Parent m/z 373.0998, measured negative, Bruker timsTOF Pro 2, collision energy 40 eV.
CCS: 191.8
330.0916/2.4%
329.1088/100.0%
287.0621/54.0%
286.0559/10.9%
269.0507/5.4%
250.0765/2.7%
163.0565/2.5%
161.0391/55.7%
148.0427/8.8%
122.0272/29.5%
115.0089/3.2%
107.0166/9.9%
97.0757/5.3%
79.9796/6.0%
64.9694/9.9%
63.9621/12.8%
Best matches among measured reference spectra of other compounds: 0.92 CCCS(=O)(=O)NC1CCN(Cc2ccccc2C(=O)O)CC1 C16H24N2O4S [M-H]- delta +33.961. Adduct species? [M-H]-. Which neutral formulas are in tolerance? C16H23ClN2O4S (+1.0 ppm), C20H12F2N6 (-5.5 ppm), C14H26Cl2FN2O2P (-5.9 ppm), C16H22O8S (+9.5 ppm); 140 CHNOPSFCl formulas within 10 ppm. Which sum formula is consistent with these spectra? C16H23ClN2O4S. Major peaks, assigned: 329.1088 C15H22ClN2O2S-, 287.0621 C12H16ClN2O2S-, 161.0391 C5H9N2O2S-. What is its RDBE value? 6. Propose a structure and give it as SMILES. CCCS(=O)(=O)NC1CCN(Cc2c(Cl)cccc2C(=O)O)CC1.
